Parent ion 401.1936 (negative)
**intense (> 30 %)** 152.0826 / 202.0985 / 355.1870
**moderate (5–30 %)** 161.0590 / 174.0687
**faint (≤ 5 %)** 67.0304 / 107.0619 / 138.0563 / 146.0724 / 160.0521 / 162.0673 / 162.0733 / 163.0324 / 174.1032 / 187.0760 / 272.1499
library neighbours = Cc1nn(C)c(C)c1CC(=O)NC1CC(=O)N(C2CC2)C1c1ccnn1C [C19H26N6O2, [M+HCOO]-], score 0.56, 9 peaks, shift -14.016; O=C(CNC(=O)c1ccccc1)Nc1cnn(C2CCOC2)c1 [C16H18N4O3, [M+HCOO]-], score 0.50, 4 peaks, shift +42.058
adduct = [M+HCOO]-
neutral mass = 356.1961
formula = C18H24N6O2
fragments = 355.1870 C18H23N6O2-, 202.0985 C11H12N3O-, 174.0687 C9H8N3O-, 152.0826 C7H10N3O-
neutral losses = CH2O2 (formic acid from the adduct) to 355.1870
smiles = CCCn1cc(C(=O)NC2CC(=O)N(C3CC3)C2c2ccnn2C)cn1
instrument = Bruker timsTOF Pro 2
collision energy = 40 eV
ccs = 275.9
